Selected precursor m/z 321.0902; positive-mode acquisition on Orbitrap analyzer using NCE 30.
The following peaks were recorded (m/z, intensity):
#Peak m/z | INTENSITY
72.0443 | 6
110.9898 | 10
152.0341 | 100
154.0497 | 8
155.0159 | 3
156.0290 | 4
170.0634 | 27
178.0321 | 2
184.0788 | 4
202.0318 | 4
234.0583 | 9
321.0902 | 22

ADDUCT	[M+H]+
FRAGMENTS	170.0634 C8H12NOS+, 154.0497 C7H8NO3+, 152.0341 C7H6NO3+, 110.9898 C5H3OS+, 72.0443 C3H6NO+
FORMULA	C15H16N2O4S
RDBE	9
GROUPS	amide; methoxy; pyridine; morpholine; thiophene
SMILES	COc1cc(=O)[nH]cc1C(=O)N1CCOC(c2ccsc2)C1
